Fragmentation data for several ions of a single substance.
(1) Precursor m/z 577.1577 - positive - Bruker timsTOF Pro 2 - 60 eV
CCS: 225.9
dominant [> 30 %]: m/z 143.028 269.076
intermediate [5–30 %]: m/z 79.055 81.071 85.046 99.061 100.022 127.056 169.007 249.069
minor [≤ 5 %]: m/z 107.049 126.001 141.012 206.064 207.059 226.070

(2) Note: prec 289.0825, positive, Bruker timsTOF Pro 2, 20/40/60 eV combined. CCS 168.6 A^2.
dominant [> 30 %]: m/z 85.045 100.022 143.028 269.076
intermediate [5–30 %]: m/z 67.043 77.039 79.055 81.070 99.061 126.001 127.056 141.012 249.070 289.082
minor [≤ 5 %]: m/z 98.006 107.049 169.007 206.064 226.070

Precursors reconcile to 288.0752 from 577.1577 as [2M+H]+, 288.0752 from 289.0825 as [M+H]+.
Formula: C12H14F2N2O2S
Fragments: from the [M+H]+ precursor, 269.076 C12H14FN2O2S+, 143.028 C5H7N2OS+, 100.022 C4H6NS+, 99.061 C6H8F+, 85.045 C5H6F+
Smiles: NC(=O)c1cc(NC(=O)CC2CCCC2(F)F)cs1
Name: 4-[2-(2,2-difluorocyclopentyl)acetamido]thiophene-2-carboxamide
